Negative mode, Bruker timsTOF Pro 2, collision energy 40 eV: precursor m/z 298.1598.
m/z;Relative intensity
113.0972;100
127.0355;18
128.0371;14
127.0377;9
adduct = [M-H]-
formula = C14H25N3O2S
fragments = 113.0972 C7H13O-
groups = alcohol, urea, thiazole
smiles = Cc1ncc(CNC(=O)NCC(C)(C)C(O)C(C)C)s1
